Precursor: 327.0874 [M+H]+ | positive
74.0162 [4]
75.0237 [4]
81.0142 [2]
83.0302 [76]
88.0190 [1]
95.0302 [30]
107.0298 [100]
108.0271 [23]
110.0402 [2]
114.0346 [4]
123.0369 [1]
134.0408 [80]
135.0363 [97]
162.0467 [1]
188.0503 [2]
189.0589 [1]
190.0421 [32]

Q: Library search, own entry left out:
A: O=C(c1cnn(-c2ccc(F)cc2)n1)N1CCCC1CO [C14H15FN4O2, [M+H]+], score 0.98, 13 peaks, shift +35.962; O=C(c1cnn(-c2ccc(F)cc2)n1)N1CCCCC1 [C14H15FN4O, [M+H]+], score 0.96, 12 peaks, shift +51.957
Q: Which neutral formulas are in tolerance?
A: C14H10F4N4O (+3.2 ppm), C12H15N4O5P (+6.5 ppm), C13H14F4O5 (+7.3 ppm), C19H15FO2S (+7.5 ppm), C11H15ClN8S (-8.5 ppm); 80 CHNOPSFCl formulas within 10 ppm
Q: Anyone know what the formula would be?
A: C14H10F4N4O
Q: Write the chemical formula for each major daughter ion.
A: 190.0421 C9H5FN3O+, 108.0271 C3H4F2NO+
Q: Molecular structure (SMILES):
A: C#CCN(CC(F)(F)F)C(=O)c1cnn(-c2ccc(F)cc2)n1
Q: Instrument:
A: Bruker timsTOF Pro 2
Q: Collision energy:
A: 60 eV
Q: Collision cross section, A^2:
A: 167.1
